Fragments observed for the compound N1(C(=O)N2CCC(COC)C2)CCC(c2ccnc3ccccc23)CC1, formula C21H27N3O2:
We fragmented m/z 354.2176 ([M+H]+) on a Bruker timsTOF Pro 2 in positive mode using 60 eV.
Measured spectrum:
168.081 999 C12H10N+
167.074 797 C12H9N+
154.066 706 C11H8N+
182.096 690 C13H12N+
170.097 637 C12H12N+
181.088 628 C13H11N+
180.081 582 C13H10N+
194.097 256 C14H12N+
82.065 250 C5H8N+
130.065 211 C9H8N+
196.111 168 C14H14N+
67.054 163 C5H7+
142.066 138 C10H8N+
99.080 123 C6H11O+
156.079 114 C11H10N+
239.118 99 C15H15N2O+
CCS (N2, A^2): 195.7
